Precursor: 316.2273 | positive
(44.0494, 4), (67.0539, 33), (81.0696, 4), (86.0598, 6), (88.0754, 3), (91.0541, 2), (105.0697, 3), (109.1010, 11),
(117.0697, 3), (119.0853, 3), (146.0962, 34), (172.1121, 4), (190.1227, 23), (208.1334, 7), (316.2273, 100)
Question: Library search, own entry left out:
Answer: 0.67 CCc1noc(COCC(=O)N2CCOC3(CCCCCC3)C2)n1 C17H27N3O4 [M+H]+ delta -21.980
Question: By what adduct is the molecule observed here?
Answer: [M+H]+
Question: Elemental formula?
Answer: C20H29NO2
Question: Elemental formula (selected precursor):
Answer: C20H30NO2+
Question: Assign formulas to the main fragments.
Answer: 190.1227 C12H16NO+; 146.0962 C10H12N+; 67.0539 C5H7+
Question: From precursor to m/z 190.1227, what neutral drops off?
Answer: C8H14O
Question: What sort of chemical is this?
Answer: Organoheterocyclic compounds > Tetrahydroisoquinolines
Question: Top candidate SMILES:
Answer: OC(COCC1CC2CCC1C2)CN1CCc2ccccc2C1
Question: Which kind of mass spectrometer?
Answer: Orbitrap ID-X, MSn scans merged into one pseudo-MS2
Question: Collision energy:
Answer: NCE 20/40/45/60 merged
